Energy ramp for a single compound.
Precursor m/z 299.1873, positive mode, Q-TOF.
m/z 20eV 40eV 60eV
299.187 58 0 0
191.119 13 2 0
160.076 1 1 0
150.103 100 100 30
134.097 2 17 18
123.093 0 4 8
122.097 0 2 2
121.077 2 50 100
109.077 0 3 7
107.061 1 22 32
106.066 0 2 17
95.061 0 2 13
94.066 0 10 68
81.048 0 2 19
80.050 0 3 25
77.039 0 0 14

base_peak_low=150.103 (C8H12N3+); base_peak_high=121.077 (C7H9N2+)
Q: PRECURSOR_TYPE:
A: [M+H]+
Q: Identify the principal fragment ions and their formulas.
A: 191.119 C11H15N2O+, 150.103 C8H12N3+, 134.097 C9H12N+, 121.077 C7H9N2+, 107.061 C6H7N2+, 106.066 C7H8N+, 95.061 C5H7N2+, 94.066 C6H8N+
Q: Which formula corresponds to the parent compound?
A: C17H22N4O
Q: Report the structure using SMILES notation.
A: CCN(C(=O)CN1Cc2c[nH]nc2C(C)C1)c1ccccc1
